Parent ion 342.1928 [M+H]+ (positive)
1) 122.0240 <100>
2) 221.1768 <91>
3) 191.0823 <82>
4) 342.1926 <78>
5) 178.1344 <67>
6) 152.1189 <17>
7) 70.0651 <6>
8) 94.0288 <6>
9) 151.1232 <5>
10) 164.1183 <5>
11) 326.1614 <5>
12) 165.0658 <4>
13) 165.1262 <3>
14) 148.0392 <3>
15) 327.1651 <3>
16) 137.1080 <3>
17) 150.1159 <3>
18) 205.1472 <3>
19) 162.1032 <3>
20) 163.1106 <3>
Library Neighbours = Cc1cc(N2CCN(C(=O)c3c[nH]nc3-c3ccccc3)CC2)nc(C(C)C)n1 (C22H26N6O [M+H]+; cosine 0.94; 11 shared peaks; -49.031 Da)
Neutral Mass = 341.1852
Candidate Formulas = C18H23N5O2 (+1.0 ppm), C18H31NOS2 (+2.4 ppm), C12H25F2N5O4 (-5.7 ppm), C11H28FN7S2 (+6.9 ppm), C13H21F2N9 (-9.6 ppm); 32 CHNOPSFCl formulas within 10 ppm
Formula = C18H23N5O2
Smiles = Cc1cc(N2CCN(C(=O)c3ccc(O)nc3)CC2)nc(C(C)C)n1
Instrument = Bruker timsTOF Pro 2
Collision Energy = 40 eV
Ccs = 188.0
